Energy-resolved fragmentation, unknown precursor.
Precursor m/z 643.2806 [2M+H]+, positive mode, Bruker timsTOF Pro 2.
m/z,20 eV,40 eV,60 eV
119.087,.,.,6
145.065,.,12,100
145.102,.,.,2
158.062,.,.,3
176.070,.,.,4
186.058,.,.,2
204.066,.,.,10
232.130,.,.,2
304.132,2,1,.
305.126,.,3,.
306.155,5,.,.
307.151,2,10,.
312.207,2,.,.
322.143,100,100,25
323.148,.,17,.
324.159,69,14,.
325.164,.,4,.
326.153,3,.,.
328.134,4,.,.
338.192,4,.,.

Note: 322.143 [C20H20NO3+] is the top peak at low CE, replaced by 145.065 [C10H9O+] once the energy is high.
Question: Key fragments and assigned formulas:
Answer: 322.143 C20H20NO3+, 145.065 C10H9O+
Question: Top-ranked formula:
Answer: C20H19NO3
Question: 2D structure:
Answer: O=C(Nc1ccc(C2CC2C(=O)O)cc1)c1ccc2c(c1)CCC2
Question: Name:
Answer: rac-(1R,2R)-2-[4-(2,3-dihydro-1H-indene-5-amido)phenyl]cyclopropane-1-carboxylic acid
